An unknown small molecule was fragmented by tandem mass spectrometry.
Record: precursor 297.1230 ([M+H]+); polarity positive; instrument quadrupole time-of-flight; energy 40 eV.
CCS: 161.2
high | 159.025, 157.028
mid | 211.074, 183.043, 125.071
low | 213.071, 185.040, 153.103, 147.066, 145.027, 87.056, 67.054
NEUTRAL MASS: 296.1152
PRECURSOR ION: C12H18ClN6O+
FORMULA: C12H17ClN6O
SMILES: Nc1ncnc(N2CCC(N3CCNC3=O)CC2)c1Cl
